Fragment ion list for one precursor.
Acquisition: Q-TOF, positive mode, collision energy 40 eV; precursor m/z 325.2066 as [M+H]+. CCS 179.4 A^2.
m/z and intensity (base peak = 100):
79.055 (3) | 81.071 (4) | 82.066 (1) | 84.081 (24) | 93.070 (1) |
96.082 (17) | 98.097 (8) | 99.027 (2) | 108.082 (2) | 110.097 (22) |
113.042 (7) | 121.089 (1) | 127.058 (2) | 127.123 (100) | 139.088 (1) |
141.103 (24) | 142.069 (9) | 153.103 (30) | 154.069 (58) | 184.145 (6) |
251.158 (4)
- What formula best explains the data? C16H28N4OS
- Molecular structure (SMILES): CNC(=O)NCC1CCCCN1Cc1nc(C(C)(C)C)cs1
